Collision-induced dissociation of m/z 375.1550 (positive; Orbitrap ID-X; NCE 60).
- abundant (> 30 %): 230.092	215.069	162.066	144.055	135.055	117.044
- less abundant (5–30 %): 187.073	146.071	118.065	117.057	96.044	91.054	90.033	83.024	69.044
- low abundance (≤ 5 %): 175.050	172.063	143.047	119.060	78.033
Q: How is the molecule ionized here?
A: [M+H]+
Q: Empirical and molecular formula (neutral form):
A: C20H18N6O2
Q: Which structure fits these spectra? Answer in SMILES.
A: COc1cccc(-c2cc(NC(=O)c3cccc(-n4cccn4)n3)n(C)n2)c1
